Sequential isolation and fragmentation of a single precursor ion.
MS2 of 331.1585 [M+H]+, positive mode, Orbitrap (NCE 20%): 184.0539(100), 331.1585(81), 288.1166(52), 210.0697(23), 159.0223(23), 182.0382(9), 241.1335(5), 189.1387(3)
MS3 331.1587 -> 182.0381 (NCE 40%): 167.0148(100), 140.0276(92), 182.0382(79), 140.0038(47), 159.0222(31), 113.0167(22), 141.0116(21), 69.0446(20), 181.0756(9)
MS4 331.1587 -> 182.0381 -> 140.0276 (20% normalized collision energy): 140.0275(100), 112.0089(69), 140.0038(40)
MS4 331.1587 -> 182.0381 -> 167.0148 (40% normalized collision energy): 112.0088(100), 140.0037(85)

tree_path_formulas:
C17H23N4OS+ -(C10H15N)-> C7H8N3OS+ -(C2H2O)-> C5H6N3S+
C17H23N4OS+ -(C10H15N)-> C7H8N3OS+ -(CH3)-> C6H5N3OS+
{"formula": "C17H22N4OS", "smiles": "CNc1nc(C(=O)N2CCN(c3cccc(C)c3C)CC2)cs1"}
